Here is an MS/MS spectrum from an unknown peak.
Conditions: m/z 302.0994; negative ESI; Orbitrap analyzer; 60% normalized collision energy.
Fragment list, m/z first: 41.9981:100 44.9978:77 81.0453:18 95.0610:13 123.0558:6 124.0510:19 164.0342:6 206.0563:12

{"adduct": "[M+HCOO]-", "formula": "C10H15N3O5", "smiles": "Cc1cn(C2OC(CO)C(O)C2O)c(=O)nc1N", "name": "5-Methylcytidine"}
